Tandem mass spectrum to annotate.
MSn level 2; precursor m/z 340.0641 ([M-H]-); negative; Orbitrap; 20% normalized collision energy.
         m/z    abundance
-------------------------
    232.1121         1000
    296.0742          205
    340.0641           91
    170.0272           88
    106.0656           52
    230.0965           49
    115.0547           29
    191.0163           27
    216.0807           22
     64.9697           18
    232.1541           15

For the [M-H]- case the neutral comes to 340.0641 + 1.0073 = 341.0714 Da.
Of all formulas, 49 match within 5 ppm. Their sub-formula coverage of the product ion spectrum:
C10H19N3O6S2 -0.4 ppm, 95%
C10H16F5NO4S -1.9 ppm, 86%
C18H15NO4S -2.4 ppm, 99%
C9H17FN5O4PS -2.7 ppm, 99%
Parsimony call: C18H15NO4S (-2.4 ppm, RDBE 12) beats C9H17FN5O4PS, which covers the fragments equally but needs more heteroatom kinds.
Key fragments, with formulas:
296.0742 C17H14NO2S-, loss of carbon dioxide (CO2)
170.0272 C7H8NO2S-, loss of C11H6O2
106.0656 C7H8N-, loss of C11H6O4S
Cleavage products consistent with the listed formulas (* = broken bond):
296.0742 *c1ccccc1N(C)S(=O)(=O)c1cccc2ccccc12
170.0272 *c1ccccc1N(C)S(*)(=O)=O
106.0656 *c1ccccc1N(*)C
Assigned: 2-[methyl(1-naphthylsulfonyl)amino]benzoic acid / C18H15NO4S / CN(c1ccccc1C(=O)O)S(=O)(=O)c1cccc2ccccc12
